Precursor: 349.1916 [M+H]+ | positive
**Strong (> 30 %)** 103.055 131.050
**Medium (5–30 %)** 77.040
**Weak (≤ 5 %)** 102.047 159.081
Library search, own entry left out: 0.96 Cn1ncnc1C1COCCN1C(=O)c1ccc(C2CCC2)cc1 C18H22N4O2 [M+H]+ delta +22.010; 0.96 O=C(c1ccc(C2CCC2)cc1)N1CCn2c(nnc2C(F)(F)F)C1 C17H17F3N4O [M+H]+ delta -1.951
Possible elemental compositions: C22H24N2O2 (+1.6 ppm), C19H25FN2O3 (-1.7 ppm), C12H22F2N8O2 (+2.7 ppm); 42 CHNOPSFCl formulas within 10 ppm
Based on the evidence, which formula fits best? C22H24N2O2
Diagnostic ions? 77.040 = phenyl
Structural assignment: CC(=O)N1CCCN(C(=O)c2ccc(C3CCC3)cc2)c2ccccc21
Name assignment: 1-[5-(4-cyclobutylbenzoyl)-2,3,4,5-tetrahydro-1H-1,5-benzodiazepin-1-yl]ethan-1-one
Instrument: Bruker timsTOF Pro 2
Which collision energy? 60 eV
Collision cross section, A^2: 185.3
